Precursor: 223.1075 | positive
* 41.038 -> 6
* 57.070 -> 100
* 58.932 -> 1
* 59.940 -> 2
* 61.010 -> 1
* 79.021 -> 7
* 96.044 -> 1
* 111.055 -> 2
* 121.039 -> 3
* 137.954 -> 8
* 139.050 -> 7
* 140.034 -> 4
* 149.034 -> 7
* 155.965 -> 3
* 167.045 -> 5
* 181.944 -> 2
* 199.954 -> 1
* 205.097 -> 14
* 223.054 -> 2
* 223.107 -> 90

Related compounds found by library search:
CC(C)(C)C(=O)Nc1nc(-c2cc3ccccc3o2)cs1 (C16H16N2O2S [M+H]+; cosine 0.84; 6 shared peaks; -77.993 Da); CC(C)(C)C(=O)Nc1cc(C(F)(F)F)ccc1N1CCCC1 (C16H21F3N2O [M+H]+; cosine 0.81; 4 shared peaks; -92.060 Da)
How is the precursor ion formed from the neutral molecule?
[M+H]+
Candidate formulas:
C9H16F2N2S (0.0 ppm), C11H14N2O3 (-1.0 ppm), C6H15ClN6O (+2.9 ppm)
Formula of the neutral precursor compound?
C11H14N2O3
Identify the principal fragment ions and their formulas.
205.097 C11H13N2O2+; 149.034 C7H5N2O2+; 139.050 C6H7N2O2+; 57.070 C4H9+; 41.038 C3H5+
What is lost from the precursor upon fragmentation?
H2O (water) to 205.097
Identify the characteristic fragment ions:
57.070 = butyl cation
Degrees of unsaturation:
6
Structure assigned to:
6-(2,2-Dimethyl-propionylamino)-nicotinic acid
Connectivity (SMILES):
CC(C)(C)C(=O)Nc1ccc(C(=O)O)cn1
Instrument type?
Orbitrap ID-X
Energy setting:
merged NCE 20/30/60
